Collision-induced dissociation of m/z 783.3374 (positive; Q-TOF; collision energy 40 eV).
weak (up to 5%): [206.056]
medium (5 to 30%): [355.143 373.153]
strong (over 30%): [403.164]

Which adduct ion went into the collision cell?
[2M+Na]+
Molecular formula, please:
C22H24N2O4
PRECURSOR_FORMULA:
C44H48N4NaO8+
Which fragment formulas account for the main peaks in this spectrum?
403.164 C22H24N2NaO4+, 373.153 C21H22N2NaO3+, 355.143 C21H20N2NaO2+
Functional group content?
alcohol, methoxy, benzene ring, pyrazole
Annotation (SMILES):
COc1cc(CO)c(OCc2nn(-c3ccccc3)c3c2CCC3)c(CO)c1
